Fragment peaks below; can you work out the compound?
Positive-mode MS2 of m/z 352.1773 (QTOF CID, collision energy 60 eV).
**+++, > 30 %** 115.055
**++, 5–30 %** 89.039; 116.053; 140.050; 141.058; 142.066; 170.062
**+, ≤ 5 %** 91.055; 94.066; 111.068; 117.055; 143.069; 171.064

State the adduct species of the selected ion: [M+H]+
Formula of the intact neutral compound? C19H21N5O2
Structure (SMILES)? COC1CN(C(=O)c2ccc(C3(C#N)CC3)cc2)CC1c1cn(C)nn1
